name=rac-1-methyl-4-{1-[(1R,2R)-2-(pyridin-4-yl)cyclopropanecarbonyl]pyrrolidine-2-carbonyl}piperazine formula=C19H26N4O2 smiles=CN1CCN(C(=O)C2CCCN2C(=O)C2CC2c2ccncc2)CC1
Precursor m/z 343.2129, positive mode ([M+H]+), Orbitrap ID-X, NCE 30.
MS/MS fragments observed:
mz_values <- c(146.0598, 215.1183, 118.0647, 70.0647, 243.1132, 101.1069, 343.2138)
intensity_values <- c(100, 84, 40, 30, 11, 3, 3)
